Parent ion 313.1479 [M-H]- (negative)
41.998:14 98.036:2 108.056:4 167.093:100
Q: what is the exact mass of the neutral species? 314.1554
Formula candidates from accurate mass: C14H20F2N4O2 (-0.8 ppm), C15H24FN2O2P (-2.4 ppm), C17H19FN4O (+2.8 ppm); 17 CHNOPSFCl formulas within 5 ppm
Neutral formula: C14H20F2N4O2
Key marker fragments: 41.998 = cyanate
Substructure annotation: amide; piperidine
SMILES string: O=C(C1CCC(F)(F)CC1)N1CCCC(c2nc(=O)[nH][nH]2)C1
Which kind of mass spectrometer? Orbitrap ID-X
Collision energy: 60% (normalized)
